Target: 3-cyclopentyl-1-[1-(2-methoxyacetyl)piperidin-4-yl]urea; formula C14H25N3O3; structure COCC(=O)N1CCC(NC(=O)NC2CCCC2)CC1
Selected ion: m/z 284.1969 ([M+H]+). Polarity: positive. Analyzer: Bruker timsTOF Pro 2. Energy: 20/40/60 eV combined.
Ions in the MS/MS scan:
strong, above 30% of base peak: m/z 156.1024, 173.1290
medium, 5-30%: m/z 84.0811, 86.0967, 96.0810, 98.0967, 102.0553, 128.1073, 199.1081, 284.1969
weak, below 5%: m/z 69.0700, 70.0654, 82.0658, 139.0869
CCS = 168.5
